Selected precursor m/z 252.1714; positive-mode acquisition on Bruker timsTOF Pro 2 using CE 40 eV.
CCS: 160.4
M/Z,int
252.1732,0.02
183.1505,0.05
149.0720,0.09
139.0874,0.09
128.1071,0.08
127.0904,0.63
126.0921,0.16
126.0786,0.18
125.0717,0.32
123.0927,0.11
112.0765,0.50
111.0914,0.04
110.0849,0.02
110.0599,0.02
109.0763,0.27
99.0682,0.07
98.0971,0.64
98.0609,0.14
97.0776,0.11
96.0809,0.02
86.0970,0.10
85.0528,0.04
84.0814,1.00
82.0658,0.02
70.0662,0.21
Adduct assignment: [M+H]+. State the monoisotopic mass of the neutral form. 251.1634. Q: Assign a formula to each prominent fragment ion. 112.0765 C6H10NO+; 98.0971 C6H12N+; 84.0814 C5H10N+. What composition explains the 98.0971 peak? C6H12N+. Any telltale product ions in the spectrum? 84.0814 = tetrahydropyridinium (piperidine type). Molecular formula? C13H21N3O2. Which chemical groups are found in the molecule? amide; piperidine; pyrazole. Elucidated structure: Cc1nn(C)c(C)c1OCC(=O)N1CCCCC1.
